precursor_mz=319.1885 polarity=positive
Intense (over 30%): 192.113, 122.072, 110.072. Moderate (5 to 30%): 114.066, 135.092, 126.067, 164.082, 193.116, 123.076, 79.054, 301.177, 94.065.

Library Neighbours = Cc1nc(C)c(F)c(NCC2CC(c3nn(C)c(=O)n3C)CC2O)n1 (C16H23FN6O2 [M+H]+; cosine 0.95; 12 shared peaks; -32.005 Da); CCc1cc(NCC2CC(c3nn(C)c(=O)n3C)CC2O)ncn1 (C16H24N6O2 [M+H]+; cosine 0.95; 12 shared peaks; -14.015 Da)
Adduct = [M+H]+
Candidate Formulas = C20H27FS (-1.7 ppm), C15H22N6O2 (+2.5 ppm), C23H23F (+8.9 ppm), C15H24F6 (+9.4 ppm), C16H27FO5 (-9.5 ppm); 25 CHNOPSFCl formulas within 10 ppm
Formula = C15H22N6O2
Fragments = 192.113 C10H14N3O+; 164.082 C8H10N3O+; 135.092 C8H11N2+; 126.067 C5H8N3O+; 122.072 C6H8N3+; 114.066 C4H8N3O+; 110.072 C5H8N3+; 79.054 C6H7+
Groups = alcohol, pyrimidine
Smiles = Cc1cc(NCC2CC(c3nn(C)c(=O)n3C)CC2O)ncn1
Instrument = Bruker timsTOF Pro 2
Collision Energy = 40 eV
Ccs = 187.1
